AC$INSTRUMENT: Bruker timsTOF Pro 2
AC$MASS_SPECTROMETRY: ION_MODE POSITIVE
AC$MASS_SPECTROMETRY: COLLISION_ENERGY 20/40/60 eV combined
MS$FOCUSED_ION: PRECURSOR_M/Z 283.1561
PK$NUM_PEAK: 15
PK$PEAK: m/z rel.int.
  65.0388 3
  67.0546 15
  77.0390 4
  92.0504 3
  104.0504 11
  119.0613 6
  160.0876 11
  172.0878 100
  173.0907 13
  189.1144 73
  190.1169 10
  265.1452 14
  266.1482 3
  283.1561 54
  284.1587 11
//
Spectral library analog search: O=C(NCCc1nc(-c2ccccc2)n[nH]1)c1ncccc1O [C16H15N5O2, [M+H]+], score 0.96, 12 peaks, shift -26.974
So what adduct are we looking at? [M+H]+
Candidate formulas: C16H18N4O (+2.7 ppm), C16H26S2 (+4.4 ppm), C11H24FN2O3P (-7.2 ppm), C11H18F4N4 (+7.3 ppm), C15H22O5 (+7.4 ppm); 19 CHNOPSFCl formulas within 10 ppm
Neutral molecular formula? C16H18N4O
Motif-indicating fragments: 77.0390 = phenyl
Functional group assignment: amide; benzene ring
Structure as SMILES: C1=CCC(C(=O)NCCc2nc(-c3ccccc3)n[nH]2)C1
